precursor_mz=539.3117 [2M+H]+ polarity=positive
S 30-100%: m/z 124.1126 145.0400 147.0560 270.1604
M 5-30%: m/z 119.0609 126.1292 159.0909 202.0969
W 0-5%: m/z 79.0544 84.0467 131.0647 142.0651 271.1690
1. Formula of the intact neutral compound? C16H19N3O
2. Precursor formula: C32H39N6O2+
3. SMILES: C=CCN(C(=O)c1c[nH]c2ncccc12)C1CCCC1
4. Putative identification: N-cyclopentyl-N-(prop-2-en-1-yl)-1H-pyrrolo[2,3-b]pyridine-3-carboxamide
5. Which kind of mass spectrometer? Bruker timsTOF Pro 2
6. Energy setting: 60 eV
7. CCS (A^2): 233.2
